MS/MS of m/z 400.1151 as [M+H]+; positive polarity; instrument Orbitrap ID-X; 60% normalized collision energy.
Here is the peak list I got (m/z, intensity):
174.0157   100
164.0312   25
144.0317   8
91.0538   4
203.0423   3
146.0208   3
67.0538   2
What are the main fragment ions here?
203.0423 C8H6F3N2O+; 174.0157 C7H3F3NO+
Which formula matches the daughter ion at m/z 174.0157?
C7H3F3NO+
Lost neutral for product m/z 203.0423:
C9H12ClN3
Elemental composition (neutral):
C17H17ClF3N5O
Any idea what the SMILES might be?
c1nc(N(C)C2CCN(C(=O)c3ccc(C(F)(F)F)nc3)CC2)ncc1Cl
